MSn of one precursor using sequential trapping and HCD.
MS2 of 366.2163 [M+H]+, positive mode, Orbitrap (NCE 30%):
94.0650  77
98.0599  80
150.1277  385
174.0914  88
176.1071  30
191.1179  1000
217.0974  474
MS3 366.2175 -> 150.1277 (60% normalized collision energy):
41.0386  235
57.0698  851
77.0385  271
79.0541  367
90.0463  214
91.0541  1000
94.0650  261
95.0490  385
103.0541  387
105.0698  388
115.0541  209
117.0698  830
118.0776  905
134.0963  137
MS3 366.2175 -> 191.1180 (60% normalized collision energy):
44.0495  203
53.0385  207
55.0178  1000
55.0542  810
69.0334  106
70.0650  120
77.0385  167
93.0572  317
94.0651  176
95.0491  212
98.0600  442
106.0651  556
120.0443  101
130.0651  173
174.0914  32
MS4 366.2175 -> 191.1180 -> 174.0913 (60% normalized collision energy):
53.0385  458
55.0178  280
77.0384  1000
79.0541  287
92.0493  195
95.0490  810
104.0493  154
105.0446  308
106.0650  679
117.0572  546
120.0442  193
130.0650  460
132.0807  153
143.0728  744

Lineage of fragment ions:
C22H28N3O2+ -(C12H12N2O2)-> C10H16N+
C22H28N3O2+ -(C11H13NO)-> C11H15N2O+ -(H3N)-> C11H12NO+
Formula:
C22H27N3O2
SMILES:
CC(C)(C)c1ccc(NC(=O)NCC2CC(=O)N(c3ccccc3)C2)cc1
